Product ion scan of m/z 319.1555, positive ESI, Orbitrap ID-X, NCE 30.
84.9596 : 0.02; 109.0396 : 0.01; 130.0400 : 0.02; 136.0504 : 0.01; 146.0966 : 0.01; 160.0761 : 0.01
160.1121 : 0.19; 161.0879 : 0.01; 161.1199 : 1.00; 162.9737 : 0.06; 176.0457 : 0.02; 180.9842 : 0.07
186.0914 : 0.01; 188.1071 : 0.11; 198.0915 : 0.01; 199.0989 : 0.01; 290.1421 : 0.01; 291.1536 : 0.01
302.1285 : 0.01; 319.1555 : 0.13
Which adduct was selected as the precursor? [M+H]+
Neutral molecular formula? C19H18N4O
Identify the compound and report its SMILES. Cc1cc(C)c2c(c1)CCCN2C(=O)c1nnc2ccccc2n1
